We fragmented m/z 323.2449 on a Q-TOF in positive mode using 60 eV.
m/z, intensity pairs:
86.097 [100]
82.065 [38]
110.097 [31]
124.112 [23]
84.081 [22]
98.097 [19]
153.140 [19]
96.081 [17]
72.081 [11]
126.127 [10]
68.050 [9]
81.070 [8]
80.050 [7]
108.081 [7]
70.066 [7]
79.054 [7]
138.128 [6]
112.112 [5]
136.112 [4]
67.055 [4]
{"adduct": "[M+H]+", "formula": "C17H30N4O2", "smiles": "CC(C(=O)NC(=O)NC1CC1)N1CCC2CCC(C1)N2C(C)C"}
